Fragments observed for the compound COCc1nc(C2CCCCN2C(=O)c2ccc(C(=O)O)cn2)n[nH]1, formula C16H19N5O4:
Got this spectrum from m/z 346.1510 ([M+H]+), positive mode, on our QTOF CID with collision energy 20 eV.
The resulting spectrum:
m/z | height
----- | -----
346.1517 | 100
314.1252 | 24
233.0926 | 20
148.0875 | 20
286.1196 | 17
84.0817 | 4
263.0780 | 4
219.0769 | 4
179.0458 | 3
136.0881 | 3
245.0934 | 2
Collision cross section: 182.6
